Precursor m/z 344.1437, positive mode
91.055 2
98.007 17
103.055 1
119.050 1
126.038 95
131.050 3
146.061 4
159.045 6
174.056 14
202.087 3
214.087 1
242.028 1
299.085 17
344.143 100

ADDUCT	[M+H]+
NEUTRAL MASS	343.1354
FORMULA	C18H21N3O2S
GROUPS	amide, tertiary amine, benzene ring, furan, thiazole
SMILES	CCC(NC(=O)c1oc2ccccc2c1CN(C)C)c1nccs1
INSTRUMENT	Bruker timsTOF Pro 2
COLLISION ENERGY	20/40/60 eV combined
